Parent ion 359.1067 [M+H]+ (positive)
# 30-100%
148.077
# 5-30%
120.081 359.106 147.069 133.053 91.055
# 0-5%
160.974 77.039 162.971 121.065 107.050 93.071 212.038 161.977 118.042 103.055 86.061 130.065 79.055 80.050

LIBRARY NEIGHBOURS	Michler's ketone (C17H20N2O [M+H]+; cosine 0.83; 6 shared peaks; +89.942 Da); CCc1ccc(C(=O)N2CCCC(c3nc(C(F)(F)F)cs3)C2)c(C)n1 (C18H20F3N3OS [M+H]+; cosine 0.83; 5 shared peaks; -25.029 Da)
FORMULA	C18H18N2O4S
SMILES	Cc1ccc2c(c1)OCCN2S(=O)(=O)c1ccc2c(c1)C(=O)NCC2
INSTRUMENT	Bruker timsTOF Pro 2
COLLISION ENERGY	20/40/60 eV combined
CCS	174.9
